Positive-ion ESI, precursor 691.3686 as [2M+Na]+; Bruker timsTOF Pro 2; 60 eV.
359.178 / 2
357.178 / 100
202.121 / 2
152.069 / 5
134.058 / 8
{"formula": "C18H26N2O4", "fragments": "357.178 C18H26N2NaO4+, 152.069 C6H11NNaO2+, 134.058 C6H9NNaO+", "smiles": "CC(C)c1ccccc1OCCNC(=O)N1CCCC(C(=O)O)C1", "name": "(3R)-1-({2-[2-(propan-2-yl)phenoxy]ethyl}carbamoyl)piperidine-3-carboxylic acid"}
